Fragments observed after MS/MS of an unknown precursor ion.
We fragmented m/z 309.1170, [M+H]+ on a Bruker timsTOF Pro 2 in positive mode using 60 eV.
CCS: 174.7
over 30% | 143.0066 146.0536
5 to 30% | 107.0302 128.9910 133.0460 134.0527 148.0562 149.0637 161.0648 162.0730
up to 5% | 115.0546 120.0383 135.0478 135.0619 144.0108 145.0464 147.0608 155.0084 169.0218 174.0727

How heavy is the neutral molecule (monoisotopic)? 308.1092
Annotated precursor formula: C16H19ClFN2O+
Propose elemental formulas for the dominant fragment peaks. 146.0536 C10H7F+; 143.0066 C7H5ClF+; 134.0527 C9H7F+
Suggest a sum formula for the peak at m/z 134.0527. C9H7F+
What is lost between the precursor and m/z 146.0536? C6H12ClN2O
Identify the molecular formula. C16H18ClFN2O
In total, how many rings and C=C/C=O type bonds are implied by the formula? 8
Functional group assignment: secondary amine, nitrile, benzene ring, aryl fluoride, aryl chloride
Structure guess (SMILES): N#CCC1(CNC2CCOC2c2ccc(Cl)c(F)c2)CC1
Any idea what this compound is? rac-2-[1-({[(2R,3S)-2-(4-chloro-3-fluorophenyl)oxolan-3-yl]amino}methyl)cyclopropyl]acetonitrile
